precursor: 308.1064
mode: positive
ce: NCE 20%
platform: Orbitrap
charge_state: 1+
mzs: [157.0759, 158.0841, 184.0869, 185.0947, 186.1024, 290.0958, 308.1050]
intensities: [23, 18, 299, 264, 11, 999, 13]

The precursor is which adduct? [M+H]+
Based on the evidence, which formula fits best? C14H17N3O3S
Please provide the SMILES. OC(CNS(=O)(=O)C1CC1)c1ccc(-n2cccn2)cc1
